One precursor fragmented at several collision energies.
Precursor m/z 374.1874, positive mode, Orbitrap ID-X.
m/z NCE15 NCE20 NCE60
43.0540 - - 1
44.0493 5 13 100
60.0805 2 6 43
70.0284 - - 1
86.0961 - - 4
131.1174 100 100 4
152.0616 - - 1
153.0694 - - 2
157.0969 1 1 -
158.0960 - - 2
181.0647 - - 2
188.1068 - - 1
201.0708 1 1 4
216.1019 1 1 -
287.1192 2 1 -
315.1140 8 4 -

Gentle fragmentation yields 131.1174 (C6H15N2O+) as the main ion, while stronger fragmentation makes 44.0493 (C2H6N+) the main ion.
Q: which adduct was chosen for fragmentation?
[M+H]+
Identify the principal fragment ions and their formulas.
131.1174 C6H15N2O+; 60.0805 C3H10N+; 44.0493 C2H6N+
Composition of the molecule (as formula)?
C20H24FN3O3
Structure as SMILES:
CCCNC(=O)C(C)NC(=O)NCc1cccc(Oc2ccccc2F)c1
